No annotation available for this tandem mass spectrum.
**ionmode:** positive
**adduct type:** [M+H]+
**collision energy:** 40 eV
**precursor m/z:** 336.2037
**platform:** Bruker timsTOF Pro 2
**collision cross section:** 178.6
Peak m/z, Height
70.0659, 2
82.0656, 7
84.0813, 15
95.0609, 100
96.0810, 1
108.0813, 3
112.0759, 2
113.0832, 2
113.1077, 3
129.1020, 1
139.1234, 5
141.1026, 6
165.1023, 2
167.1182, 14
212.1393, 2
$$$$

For [M+H]+ the neutral molecule weighs 336.2037 - 1.0073 = 335.1964.
formula_candidates=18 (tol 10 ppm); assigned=C16H25N5O3; error=+2.0 ppm; rdbe=7
Annotated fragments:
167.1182 C9H15N2O+, loss of C7H11N3O2
141.1026 C7H13N2O+, loss of C9H13N3O2
95.0609 C5H7N2+, loss of C11H19N3O3
84.0813 C5H10N+, loss of C11H16N4O3; tetrahydropyridinium (piperidine type)
82.0656 C5H8N+, loss of C11H18N4O3
Substructure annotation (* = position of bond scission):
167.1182 *C1CN(C2CCCN(C)C2=O)C1
95.0609 *Cc1ccnn1C
Confirmed: CN1CCCC(N2CC(NC(=O)COCc3ccnn3C)C2)C1=O (C16H25N5O3).
